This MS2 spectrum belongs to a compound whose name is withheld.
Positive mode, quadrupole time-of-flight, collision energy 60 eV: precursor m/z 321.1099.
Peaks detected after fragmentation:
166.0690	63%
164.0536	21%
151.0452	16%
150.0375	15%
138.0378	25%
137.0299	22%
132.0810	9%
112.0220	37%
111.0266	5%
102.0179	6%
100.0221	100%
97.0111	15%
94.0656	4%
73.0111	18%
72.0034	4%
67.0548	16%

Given [M+H]+, one obtains M = 321.1099 - 1.0073 = 320.1026 Da.
Taking C16H20N2OS2 from the 72 candidates at 10 ppm (+2.9 ppm error, RDBE 8).
Formulas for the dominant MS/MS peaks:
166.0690 C9H12NS+, loss of C7H9NOS
164.0536 C9H10NS+, loss of C7H11NOS
138.0378 C7H8NS+, loss of C9H13NOS
137.0299 C7H7NS+, loss of C9H14NOS
112.0220 C5H6NS+, loss of C11H15NOS
100.0221 C4H6NS+, loss of C12H15NOS
67.0548 C5H7+, loss of C11H14N2OS2
What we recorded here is N-[1-(4-methyl-1,3-thiazol-2-yl)cyclopentyl]-3-(thiophen-3-yl)propanamide, with formula C16H20N2OS2 and SMILES Cc1csc(C2(NC(=O)CCc3ccsc3)CCCC2)n1.
